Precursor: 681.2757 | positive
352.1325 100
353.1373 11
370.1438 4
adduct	[2M+Na]+
formula	C19H20FNO3
instrument	Bruker timsTOF Pro 2
collision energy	40 eV
ccs	275.9
